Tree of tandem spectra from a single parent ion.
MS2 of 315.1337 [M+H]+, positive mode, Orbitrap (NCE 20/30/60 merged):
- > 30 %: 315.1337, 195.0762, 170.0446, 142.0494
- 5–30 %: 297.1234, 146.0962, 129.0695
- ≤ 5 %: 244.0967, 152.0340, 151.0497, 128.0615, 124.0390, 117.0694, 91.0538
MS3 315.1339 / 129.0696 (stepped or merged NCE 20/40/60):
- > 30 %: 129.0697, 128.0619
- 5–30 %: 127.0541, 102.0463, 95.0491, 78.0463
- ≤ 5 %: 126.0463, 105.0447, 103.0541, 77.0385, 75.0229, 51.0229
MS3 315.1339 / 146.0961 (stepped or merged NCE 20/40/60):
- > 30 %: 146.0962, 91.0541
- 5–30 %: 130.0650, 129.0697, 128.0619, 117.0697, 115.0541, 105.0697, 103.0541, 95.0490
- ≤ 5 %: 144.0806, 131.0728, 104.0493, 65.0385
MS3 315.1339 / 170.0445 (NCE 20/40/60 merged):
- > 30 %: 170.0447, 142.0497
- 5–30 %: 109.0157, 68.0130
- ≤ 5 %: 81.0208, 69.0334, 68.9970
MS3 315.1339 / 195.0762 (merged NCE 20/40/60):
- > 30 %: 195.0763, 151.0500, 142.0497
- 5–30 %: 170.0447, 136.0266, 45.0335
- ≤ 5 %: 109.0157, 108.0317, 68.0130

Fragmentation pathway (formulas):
C17H19N2O4+, minus C7H10N2O4 gives C10H9+
C17H19N2O4+, minus C7H7NO4 gives C10H12N+
C17H19N2O4+, minus C8H8O gives C9H11N2O3+
formula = C17H18N2O4
smiles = COc1c[nH]c(C(=O)N2CCOC(c3ccccc3)C2)cc1=O
